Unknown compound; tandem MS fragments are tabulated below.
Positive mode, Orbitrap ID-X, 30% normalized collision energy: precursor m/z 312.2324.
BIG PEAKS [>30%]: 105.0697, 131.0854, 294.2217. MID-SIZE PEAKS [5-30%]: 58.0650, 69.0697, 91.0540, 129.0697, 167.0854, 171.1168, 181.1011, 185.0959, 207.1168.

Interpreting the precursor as [M+H]+ gives M = 312.2324 - 1.0073, i.e. 311.2251 Da.
Formula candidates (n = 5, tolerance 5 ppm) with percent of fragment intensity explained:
C13H31ClFN5 -0.3 ppm, 10%
C21H29NO +0.7 ppm, 97%
C11H27F2N7O +2.0 ppm, 46%
C18H30FNO2 -3.0 ppm, 27%
Fragment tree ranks C21H29NO first (+0.7 ppm, RDBE 8).
The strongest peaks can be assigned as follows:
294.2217 C21H28N+, loss of water (H2O)
185.0959 C13H13O+, loss of C8H17N
181.1011 C14H13+, loss of C7H17NO
171.1168 C13H15+, loss of C8H15NO
131.0854 C10H11+, loss of C11H19NO
105.0697 C8H9+, loss of C13H21NO
91.0540 C7H7+, loss of C14H23NO; benzyl/tropylium
69.0697 C5H9+, loss of C16H21NO
58.0650 C3H8N+, loss of C18H22O; dimethyliminium
Likely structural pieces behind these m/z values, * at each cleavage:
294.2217 *C(C)(CCCN(C)C)C(Cc1ccccc1)c1ccccc1
181.1011 *C(Cc1ccccc1)c1ccccc1
91.0540 *Cc1ccccc1
58.0650 *CN(C)C
Thus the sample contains 6-(dimethylamino)-3-methyl-1,2-diphenyl-3-hexanol (C21H29NO), drawn as c1cccc(CC(c2ccccc2)C(C)(O)CCCN(C)C)c1.
